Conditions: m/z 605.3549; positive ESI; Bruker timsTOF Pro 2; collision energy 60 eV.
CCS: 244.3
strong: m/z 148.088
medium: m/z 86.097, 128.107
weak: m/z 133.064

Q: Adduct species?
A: [2M+H]+
Q: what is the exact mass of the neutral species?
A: 302.1743
Q: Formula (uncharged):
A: C16H22N4O2
Q: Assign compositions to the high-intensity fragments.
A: 148.088 C8H10N3+, 128.107 C7H14NO+, 86.097 C5H12N+
Q: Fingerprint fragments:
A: 86.097 = leucine/isoleucine immonium
Q: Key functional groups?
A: amide; benzene ring; pyrazole
Q: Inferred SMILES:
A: CC(=O)NC(CC(C)C)C(=O)Nc1cc(C)c2cn[nH]c2c1
